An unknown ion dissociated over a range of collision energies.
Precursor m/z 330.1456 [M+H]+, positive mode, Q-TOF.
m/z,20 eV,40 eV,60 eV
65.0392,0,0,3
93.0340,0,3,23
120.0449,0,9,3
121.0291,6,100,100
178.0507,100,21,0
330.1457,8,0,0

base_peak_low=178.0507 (C9H8NO3+); base_peak_high=121.0291 (C7H5O2+)
1. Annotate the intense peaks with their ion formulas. 178.0507 C9H8NO3+, 121.0291 C7H5O2+, 93.0340 C6H5O+
2. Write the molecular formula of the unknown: C17H19N3O4
3. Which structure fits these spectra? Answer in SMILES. Cc1cc(C2CCCN2C(=O)c2ccc(OCC(N)=O)cc2)no1
